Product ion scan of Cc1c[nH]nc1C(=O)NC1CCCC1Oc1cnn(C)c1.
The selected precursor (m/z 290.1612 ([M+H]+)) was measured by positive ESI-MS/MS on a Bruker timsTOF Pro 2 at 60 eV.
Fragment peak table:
strong (>30%): 109.040 [C5H5N2O+]
medium (5-30%): 81.045 [C4H5N2+] 84.082 [C5H10N+]
weak (<5%): 99.056 [C4H7N2O+]
